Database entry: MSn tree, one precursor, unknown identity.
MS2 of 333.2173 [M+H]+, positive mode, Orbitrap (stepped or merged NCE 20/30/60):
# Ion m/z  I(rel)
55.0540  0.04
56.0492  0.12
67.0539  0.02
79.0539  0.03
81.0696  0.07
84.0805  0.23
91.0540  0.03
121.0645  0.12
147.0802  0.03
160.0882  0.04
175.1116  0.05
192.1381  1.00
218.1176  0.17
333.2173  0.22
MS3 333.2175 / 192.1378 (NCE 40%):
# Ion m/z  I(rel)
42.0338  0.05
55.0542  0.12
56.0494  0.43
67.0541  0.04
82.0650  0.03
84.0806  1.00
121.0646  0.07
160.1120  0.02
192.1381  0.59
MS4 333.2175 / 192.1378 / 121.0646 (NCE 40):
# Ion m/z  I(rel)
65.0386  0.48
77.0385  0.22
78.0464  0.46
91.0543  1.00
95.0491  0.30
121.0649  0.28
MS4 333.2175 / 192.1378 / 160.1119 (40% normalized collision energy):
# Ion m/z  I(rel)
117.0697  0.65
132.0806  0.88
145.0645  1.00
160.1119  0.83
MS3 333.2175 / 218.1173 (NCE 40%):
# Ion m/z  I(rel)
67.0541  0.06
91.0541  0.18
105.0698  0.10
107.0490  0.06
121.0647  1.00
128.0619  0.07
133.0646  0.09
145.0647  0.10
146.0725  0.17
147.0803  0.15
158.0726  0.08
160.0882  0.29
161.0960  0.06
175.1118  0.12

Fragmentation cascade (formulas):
C19H29N2O3+, minus C7H11NO2 gives C12H18NO+, minus C4H9N gives C8H9O+
C19H29N2O3+, minus C7H11NO2 gives C12H18NO+, minus CH4O gives C11H14N+
C19H29N2O3+, minus C6H13NO gives C13H16NO2+
1. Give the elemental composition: C19H28N2O3
2. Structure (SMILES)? COc1cccc(C2CCN(C(=O)NC3CCC(O)CC3)CC2)c1
